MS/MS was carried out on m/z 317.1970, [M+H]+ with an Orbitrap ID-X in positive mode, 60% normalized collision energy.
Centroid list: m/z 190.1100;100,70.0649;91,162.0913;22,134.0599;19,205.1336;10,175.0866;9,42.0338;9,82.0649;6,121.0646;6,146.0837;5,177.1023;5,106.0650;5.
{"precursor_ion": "C17H25N4O2+", "formula": "C17H24N4O2", "groups": "methoxy; tertiary amine; aniline nitrogen; benzene ring; piperazine", "smiles": "COc1ccccc1N1CCN(Cc2nc(C(C)C)no2)CC1"}
